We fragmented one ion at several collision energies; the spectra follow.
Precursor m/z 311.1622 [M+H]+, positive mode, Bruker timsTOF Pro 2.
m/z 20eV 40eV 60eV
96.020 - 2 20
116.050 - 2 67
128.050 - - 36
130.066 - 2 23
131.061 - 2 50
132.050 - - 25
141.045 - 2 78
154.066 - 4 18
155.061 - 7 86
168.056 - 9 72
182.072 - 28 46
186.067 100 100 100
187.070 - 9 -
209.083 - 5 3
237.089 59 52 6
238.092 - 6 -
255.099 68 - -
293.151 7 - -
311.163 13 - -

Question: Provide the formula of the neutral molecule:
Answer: C16H18N6O
Question: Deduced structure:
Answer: CC(C)(C)n1cnc(C(=O)Nc2ccccc2-c2cc[nH]n2)n1
